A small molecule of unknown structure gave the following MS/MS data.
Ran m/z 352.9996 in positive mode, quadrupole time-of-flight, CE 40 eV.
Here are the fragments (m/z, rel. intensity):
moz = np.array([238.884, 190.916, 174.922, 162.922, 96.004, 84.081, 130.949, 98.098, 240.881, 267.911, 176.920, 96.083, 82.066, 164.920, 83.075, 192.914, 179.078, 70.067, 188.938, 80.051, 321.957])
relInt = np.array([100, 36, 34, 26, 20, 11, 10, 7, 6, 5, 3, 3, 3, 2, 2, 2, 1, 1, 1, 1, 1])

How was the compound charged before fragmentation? [M+H]+
What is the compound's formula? C11H17BrN2O2S2
Write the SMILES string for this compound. CNCC1CCCN1S(=O)(=O)c1cc(C)c(Br)s1
